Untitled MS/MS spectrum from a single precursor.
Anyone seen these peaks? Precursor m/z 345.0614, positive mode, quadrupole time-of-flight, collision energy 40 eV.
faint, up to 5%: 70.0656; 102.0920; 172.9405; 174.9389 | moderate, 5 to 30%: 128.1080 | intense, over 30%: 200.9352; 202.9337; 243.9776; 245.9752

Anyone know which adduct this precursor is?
[M+H]+
Interpret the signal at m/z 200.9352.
C7H3BrFO+
Neutral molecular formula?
C14H18BrFN2O2
Does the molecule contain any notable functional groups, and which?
amide; tertiary amine; benzene ring; morpholine; aryl fluoride; aryl bromide
Annotated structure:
CC1COCCN1CCNC(=O)c1cccc(F)c1Br
Library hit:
2-bromo-3-fluoro-N-[2-(3-methylmorpholin-4-yl)ethyl]benzamide
